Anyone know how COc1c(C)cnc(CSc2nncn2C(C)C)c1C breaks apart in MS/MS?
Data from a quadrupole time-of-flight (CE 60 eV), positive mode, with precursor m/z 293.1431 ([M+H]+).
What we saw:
**weak** 134.0604, 137.0833, 180.0476
**medium** 70.0402, 91.0545, 93.0701, 118.0655, 120.0811, 136.0759, 138.0375, 148.0761, 150.0912, 168.0316, 182.0634
**strong** 77.0388, 166.0325
Ion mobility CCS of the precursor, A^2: 168.7
